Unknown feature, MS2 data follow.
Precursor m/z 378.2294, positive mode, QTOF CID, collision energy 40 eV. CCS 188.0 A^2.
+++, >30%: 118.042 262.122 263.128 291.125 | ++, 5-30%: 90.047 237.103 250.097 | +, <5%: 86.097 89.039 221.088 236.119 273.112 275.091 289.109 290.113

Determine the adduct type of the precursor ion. [M+H]+
Composition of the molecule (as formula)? C22H27N5O
Proposed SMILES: c1cc(C(=O)Nc2cccc(-c3n[nH]c(C)n3)c2)ccc1CN(CC)C(C)C
